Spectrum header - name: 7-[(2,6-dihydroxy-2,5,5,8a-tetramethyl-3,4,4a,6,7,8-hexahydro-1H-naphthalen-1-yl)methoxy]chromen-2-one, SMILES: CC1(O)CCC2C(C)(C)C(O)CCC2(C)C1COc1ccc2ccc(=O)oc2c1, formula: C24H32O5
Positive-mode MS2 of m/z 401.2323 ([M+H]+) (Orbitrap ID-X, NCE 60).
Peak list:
mz,intensity,formula
81.0696,9,C6H9+
91.0538,10,C7H7+
93.0695,9,C7H9+
95.0851,15,C7H11+
105.0695,10,C8H9+
107.0852,16,C8H11+
109.1009,12,C8H13+
119.0488,10,C8H7O+
119.0851,16,C9H11+
133.1009,13,C10H13+
147.1166,12,C11H15+
163.0387,100,C9H7O3+
